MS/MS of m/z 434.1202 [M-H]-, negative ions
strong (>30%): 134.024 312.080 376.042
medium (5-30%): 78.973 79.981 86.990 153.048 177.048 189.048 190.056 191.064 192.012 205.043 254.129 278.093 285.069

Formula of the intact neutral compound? C20H25N3O4S2. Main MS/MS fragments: 376.042 C16H14N3O4S2-; 191.064 C10H11N2S-; 79.981 H2NO2S-. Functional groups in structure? aniline nitrogen; sulfonamide; benzene ring; thiophene; pyrazole. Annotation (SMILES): c1cc(OCC)cc(NS(=O)(=O)c2c(C)sc(C)c2-c2cc(C)[nH]n2)c1OCC. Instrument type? Orbitrap ID-X. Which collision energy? NCE 45.
